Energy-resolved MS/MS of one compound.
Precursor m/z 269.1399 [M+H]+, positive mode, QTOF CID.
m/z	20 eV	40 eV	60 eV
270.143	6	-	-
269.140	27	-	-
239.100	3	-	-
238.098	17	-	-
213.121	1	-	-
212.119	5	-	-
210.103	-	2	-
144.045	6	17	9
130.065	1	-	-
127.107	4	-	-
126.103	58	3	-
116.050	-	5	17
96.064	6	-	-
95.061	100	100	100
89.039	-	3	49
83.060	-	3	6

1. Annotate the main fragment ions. 238.098 C14H12N3O+, 144.045 C9H6NO+, 126.103 C6H12N3+, 116.050 C8H6N+, 95.061 C5H7N2+
2. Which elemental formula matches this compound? C15H16N4O
3. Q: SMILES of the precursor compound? CN(Cc1nccn1C)C(=O)c1cc2ccccc2[nH]1
